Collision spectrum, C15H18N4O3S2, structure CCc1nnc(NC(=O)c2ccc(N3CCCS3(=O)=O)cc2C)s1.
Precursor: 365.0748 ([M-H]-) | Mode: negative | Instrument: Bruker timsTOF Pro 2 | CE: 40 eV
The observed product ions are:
LOW (<5%): m/z 214.098
MID (5-30%): m/z 278.060
HIGH (>30%): m/z 186.068 / 273.081
